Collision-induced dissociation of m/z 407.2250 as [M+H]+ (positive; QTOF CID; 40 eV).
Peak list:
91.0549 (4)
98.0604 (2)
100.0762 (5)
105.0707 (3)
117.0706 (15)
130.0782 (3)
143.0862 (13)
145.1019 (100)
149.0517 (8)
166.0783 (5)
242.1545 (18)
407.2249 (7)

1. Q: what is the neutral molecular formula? C24H27FN4O
2. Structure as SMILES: O=C(NCc1nc2cc(F)ccc2[nH]1)C1CCN(CC2CCCc3ccccc32)C1
